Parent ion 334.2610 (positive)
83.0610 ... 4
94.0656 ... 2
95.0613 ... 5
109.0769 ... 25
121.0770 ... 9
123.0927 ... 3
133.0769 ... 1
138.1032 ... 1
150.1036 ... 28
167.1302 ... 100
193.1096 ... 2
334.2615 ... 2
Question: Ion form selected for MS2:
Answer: [M+H]+
Question: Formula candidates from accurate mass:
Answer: C15H32FN5O2 (-0.8 ppm), C18H31N5O (+2.6 ppm), C18H39NS2 (+4.0 ppm), C15H35N5OS (-7.5 ppm); 7 CHNOPSFCl formulas within 10 ppm
Question: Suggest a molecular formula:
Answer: C18H31N5O
Question: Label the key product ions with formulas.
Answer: 167.1302 C8H15N4+; 150.1036 C8H12N3+; 109.0769 C6H9N2+
Question: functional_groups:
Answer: primary amine; urea; pyrrolidine; imidazole
Question: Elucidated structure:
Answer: CCC1(C)CCC(NC(=O)N2CC(N)C(c3cn(C)cn3)C2)CC1
Question: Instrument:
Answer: Bruker timsTOF Pro 2
Question: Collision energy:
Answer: stepped 20/40/60 eV
Question: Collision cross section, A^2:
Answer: 191.3
